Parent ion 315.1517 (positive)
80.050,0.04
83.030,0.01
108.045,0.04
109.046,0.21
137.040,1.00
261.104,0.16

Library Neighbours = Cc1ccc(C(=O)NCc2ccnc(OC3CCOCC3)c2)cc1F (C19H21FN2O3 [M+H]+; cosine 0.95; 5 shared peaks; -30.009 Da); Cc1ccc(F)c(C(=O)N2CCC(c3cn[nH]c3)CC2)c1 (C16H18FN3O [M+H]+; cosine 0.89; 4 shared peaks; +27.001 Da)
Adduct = [M+H]+
Formula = C18H19FN2O2
Rdbe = 10
Smiles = c1(CNC(=O)c2cc(F)ccc2C)ccnc(OCC2CC2)c1
Name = N-{[2-(cyclopropylmethoxy)pyridin-4-yl]methyl}-5-fluoro-2-methylbenzamide
Instrument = Bruker timsTOF Pro 2
Collision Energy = 40 eV
